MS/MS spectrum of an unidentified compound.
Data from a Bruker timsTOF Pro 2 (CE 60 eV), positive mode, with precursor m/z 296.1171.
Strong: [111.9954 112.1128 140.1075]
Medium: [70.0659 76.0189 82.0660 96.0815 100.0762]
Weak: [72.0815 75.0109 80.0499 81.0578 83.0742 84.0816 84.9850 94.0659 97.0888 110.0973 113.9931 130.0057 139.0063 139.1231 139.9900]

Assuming [M+H]+, what neutral mass results? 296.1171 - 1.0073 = 295.1098 Da.
Entry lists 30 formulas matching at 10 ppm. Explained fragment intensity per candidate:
C10H19FN3O4P +0.3 ppm, 93%
C9H15F2N5O4 +2.1 ppm, 94%
C14H18ClN3O2 +3.6 ppm, 100%
C13H18N3O3P +4.2 ppm, 100%
C12H14FN5O3 +6.0 ppm, 98%
In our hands C14H18ClN3O2 and C13H18N3O3P covered the product ions equally; we went with C14H18ClN3O2 (+3.6 ppm, RDBE 7).
Explained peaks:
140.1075 C8H14NO+, loss of C6H5ClN2O
112.1128 C7H14N+, loss of C7H5ClN2O2
111.9954 C5H3ClN+, loss of C9H16N2O2
96.0815 C6H10N+, loss of C8H9ClN2O2
82.0660 C5H8N+, loss of C9H11ClN2O2
Substructures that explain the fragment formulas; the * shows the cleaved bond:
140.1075 *CC(C)N1CCCCC1=O
111.9954 *c1ccc(Cl)cn1
These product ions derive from CC(CNC(=O)c1ccc(Cl)cn1)N1CCCCC1=O, molecular formula C14H18ClN3O2.
